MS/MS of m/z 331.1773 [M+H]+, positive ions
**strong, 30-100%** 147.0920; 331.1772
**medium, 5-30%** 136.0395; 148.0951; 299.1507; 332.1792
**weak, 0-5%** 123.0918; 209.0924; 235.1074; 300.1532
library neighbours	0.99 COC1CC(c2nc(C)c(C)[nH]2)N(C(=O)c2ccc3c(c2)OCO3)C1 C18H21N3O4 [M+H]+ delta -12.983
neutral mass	330.1692
candidate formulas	C17H22N4O3 (+2.5 ppm), C12H22F4N4O2 (+6.5 ppm), C13H28ClFN2O4 (-6.5 ppm), C14H23F5N2O (-9.2 ppm); 39 CHNOPSFCl formulas within 10 ppm
formula	C17H22N4O3
fragments	299.1507 C16H19N4O2+; 147.0920 C9H11N2+; 136.0395 C7H6NO2+
neutral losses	CH4O (methanol) to 299.1507
groups	amide, methoxy, pyridine, pyrrolidine, imidazole
smiles	COc1ccc(C(=O)N2CC(OC)CC2c2nc(C)c(C)[nH]2)cn1
instrument	Bruker timsTOF Pro 2
collision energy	20 eV
ccs	183.5
